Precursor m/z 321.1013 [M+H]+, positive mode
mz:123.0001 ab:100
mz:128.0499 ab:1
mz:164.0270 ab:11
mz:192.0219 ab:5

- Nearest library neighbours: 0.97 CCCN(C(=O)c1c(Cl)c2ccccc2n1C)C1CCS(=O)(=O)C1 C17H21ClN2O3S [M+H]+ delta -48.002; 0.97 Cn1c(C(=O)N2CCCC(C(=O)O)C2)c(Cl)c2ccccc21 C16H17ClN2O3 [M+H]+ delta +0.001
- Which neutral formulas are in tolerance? C12H18F2N4S2 (-0.2 ppm), C16H17ClN2O3 (+3.9 ppm), C14H19ClF2N2S (+4.6 ppm); 71 CHNOPSFCl formulas within 10 ppm
- Candidate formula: C16H17ClN2O3
- Formula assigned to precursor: C16H18ClN2O3+
- Unsaturation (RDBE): 9
- Which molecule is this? 1-(3-chloro-1-methyl-1H-indole-2-carbonyl)-3-methylpyrrolidine-3-carboxylic acid
- Enter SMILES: Cn1c(C(=O)N2CCC(C)(C(=O)O)C2)c(Cl)c2ccccc21
- Which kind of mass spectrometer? Bruker timsTOF Pro 2
- Collision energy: 60 eV
